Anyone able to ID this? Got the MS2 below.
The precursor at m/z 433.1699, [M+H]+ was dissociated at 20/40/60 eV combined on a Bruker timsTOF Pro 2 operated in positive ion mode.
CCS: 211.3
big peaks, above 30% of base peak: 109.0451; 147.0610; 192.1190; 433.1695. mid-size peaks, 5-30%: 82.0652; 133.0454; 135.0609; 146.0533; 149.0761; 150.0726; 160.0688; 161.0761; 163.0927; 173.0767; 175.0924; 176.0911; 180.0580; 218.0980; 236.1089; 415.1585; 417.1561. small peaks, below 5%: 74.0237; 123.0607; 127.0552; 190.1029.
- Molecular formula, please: C23H26ClFN2O3
- Inferred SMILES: O=C(NC1CCOC1c1ccc(Cl)cc1)N1CCC(O)(Cc2ccc(F)cc2)CC1
